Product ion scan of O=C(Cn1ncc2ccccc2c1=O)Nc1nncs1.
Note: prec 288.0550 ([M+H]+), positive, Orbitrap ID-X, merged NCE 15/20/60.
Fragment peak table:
187.0502 100
159.0552 67
132.0443 42
130.0287 4
129.0447 3
104.0493 10
95.0489 2
